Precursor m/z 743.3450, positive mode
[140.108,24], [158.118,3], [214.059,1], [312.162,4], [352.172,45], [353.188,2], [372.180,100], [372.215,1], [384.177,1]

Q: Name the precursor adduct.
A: [2M+Na]+
Q: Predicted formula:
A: C19H22F2N4O
Q: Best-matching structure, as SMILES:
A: O=C(NC1CCC(C(F)F)CC1)N1Cc2cnn(-c3ccccc3)c2C1
Q: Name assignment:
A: N-[4-(difluoromethyl)cyclohexyl]-1-phenyl-1H,4H,5H,6H-pyrrolo[3,4-c]pyrazole-5-carboxamide
Q: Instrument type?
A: Bruker timsTOF Pro 2
Q: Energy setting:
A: 20/40/60 eV combined
Q: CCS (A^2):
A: 250.1
